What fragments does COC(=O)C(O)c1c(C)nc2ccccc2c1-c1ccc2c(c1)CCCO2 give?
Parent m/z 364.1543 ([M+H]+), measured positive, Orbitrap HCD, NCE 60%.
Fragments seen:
strong (>30%): 304.1331 [C20H18NO2+]
medium (5-30%): 222.0911 248.1065 [C17H14NO+] 259.0989 [C18H13NO+] 276.1017 [C18H14NO2+] 287.1302 [C20H17NO+]
weak (<5%): 260.1062 [C18H14NO+] 274.1229 [C19H16NO+] 275.1303 [C19H17NO+] 286.1227 [C20H16NO+] 288.1379 [C20H18NO+] 289.1093 [C19H15NO2+] 336.1234 [C20H18NO4+] 364.1552 [C22H22NO4+]
